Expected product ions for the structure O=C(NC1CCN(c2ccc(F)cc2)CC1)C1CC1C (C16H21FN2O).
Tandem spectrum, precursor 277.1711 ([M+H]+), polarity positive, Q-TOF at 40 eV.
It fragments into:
large (>30%): 83.050 [C5H7O+] 124.057 [C7H7FN+] 178.103 [C11H13FN+]
medium (5-30%): 122.041 [C7H5FN+] 150.072 [C9H9FN+] 166.124 [C10H16NO+] 176.088 [C11H11FN+]
small (<5%): 95.030 [C6H4F+] 136.056 [C8H7FN+] 148.056 [C9H7FN+] 163.079 [C10H10FN+] 195.130 [C11H16FN2+]
Collision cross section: 166.1
